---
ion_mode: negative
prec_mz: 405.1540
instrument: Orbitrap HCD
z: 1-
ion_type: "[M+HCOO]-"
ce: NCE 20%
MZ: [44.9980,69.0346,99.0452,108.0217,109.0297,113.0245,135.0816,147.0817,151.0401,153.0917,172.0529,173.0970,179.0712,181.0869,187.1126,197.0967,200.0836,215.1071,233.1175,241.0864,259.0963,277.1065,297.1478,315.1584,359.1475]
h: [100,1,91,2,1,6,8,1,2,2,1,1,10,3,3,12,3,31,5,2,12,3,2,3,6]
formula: C20H24O6
smiles: C=C1C(=O)OC2CC(C)=CC(=O)C=C(C)C(OC(=O)C(C)=CC)C(O)C12
